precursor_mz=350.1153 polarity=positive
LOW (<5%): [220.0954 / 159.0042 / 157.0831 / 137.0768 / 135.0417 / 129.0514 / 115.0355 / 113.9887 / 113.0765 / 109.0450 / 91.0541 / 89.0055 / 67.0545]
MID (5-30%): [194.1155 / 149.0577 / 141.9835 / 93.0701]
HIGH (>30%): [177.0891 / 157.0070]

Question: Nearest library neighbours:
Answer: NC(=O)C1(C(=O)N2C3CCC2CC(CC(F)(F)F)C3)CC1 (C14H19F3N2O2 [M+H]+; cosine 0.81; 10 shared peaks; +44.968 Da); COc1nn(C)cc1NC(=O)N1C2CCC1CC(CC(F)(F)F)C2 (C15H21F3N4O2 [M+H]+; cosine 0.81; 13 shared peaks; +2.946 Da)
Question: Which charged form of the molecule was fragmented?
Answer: [M+H]+
Question: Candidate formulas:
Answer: C14H18F3N3O2S (+2.4 ppm), C11H19N5O6S (+6.9 ppm), C13H16N7O3P (+8.0 ppm), C17H15N7S (-8.4 ppm); 89 CHNOPSFCl formulas within 10 ppm
Question: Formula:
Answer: C14H18F3N3O2S
Question: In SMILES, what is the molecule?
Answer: COc1cnc(NC(=O)N2C3CCC2CC(CC(F)(F)F)C3)s1
Question: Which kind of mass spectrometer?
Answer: Bruker timsTOF Pro 2
Question: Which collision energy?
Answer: 40 eV
Question: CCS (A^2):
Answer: 177.5
